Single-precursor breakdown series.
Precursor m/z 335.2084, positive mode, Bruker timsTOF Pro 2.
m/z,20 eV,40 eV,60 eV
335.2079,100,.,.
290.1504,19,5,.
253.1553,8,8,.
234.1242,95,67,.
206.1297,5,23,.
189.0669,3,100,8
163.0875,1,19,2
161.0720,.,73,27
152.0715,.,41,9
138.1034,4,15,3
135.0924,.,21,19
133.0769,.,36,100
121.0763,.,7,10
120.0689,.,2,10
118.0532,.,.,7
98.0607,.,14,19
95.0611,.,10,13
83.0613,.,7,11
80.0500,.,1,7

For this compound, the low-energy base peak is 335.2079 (C17H27N4O3+) and the high-energy base peak is 133.0769 (C8H9N2+).
ADDUCT: [M+H]+
FORMULA: C17H26N4O3
SMILES: CCN1C(=O)CCC(C(=O)N2CCCCCO2)C1c1nccn1C
